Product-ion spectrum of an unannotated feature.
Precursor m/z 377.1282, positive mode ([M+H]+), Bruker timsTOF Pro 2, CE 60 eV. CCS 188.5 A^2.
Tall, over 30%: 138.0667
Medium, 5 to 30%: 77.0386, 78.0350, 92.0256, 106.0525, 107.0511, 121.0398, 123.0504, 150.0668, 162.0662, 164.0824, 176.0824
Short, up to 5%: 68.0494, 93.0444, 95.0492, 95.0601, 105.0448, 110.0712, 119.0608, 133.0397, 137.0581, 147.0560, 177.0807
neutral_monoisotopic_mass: 376.1205. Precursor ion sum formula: C17H21N4O4S+. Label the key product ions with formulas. 164.0824 C8H10N3O+, 150.0668 C7H8N3O+, 138.0667 C6H8N3O+, 121.0398 C6H5N2O+, 77.0386 C6H5+. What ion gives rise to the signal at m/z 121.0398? C6H5N2O+. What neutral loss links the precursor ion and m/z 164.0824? C9H11NO3S. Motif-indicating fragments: 77.0386 = phenyl. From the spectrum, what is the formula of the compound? C17H20N4O4S. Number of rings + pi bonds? 10. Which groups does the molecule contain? amide; methoxy; aniline nitrogen; sulfonamide; benzene ring; pyridine; piperazine. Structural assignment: COc1ccc(S(=O)(=O)N2CCN(c3cc(C(N)=O)ccn3)CC2)cc1.
